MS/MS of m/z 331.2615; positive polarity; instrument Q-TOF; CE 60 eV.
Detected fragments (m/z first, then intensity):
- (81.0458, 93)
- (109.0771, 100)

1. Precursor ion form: [M+H]+
2. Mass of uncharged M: 330.2532
3. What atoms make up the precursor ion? C18H31N6+
4. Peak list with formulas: 109.0771 C6H9N2+; 81.0458 C4H5N2+
5. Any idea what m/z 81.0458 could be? C4H5N2+
6. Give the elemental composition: C18H30N6
7. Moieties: tertiary amine; piperidine; pyrazole
8. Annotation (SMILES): CCn1cc(CN(C)CC2CCCN(C)C2c2ccnn2C)cn1
